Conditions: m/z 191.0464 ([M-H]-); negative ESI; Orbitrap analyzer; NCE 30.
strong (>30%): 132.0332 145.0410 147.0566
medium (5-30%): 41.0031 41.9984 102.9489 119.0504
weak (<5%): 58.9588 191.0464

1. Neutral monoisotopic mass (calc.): 192.0535
2. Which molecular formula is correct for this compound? C9H8N2O3
3. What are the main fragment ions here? 147.0566 C8H7N2O-; 145.0410 C8H5N2O-; 132.0332 C7H4N2O-
4. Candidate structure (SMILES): O=C(O)Cn1[nH]c2ccccc2c1=O
